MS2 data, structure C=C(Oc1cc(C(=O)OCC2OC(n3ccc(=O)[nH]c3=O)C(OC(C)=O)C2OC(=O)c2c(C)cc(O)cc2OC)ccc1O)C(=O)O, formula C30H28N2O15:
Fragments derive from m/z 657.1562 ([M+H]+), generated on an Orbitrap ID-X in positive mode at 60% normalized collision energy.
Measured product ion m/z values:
97.0282: 14 / 107.0490: 3 (C7H7O+) / 122.0362: 6 (C7H6O2+) / 133.0285: 3 (C8H5O2+) / 137.0233: 4 (C7H5O3+) / 150.0312: 3 (C8H6O3+) / 161.0235: 5 (C9H5O3+) / 165.0548: 100 (C9H9O3+) / 189.0186: 8 (C10H5O4+) / 207.0295: 3 (C10H7O5+)
